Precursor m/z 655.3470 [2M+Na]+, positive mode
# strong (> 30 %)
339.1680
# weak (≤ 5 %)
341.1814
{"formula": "C18H24N2O3", "fragments": "339.1680 C18H24N2NaO3+", "instrument": "Bruker timsTOF Pro 2", "collision_energy": "40 eV", "ccs": "244.5"}
